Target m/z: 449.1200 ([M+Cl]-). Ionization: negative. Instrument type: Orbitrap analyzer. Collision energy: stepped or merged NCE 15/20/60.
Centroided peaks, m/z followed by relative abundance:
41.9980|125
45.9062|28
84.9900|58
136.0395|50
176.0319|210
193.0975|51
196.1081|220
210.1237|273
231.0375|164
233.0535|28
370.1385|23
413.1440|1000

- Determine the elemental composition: C18H21F3N4O4
- Signature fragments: 41.9980 = cyanate
- Best-matching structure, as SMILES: CCN1CCC2(CC1)NC(=O)N(CC(=O)Nc1ccc(OC(F)(F)F)cc1)C2=O
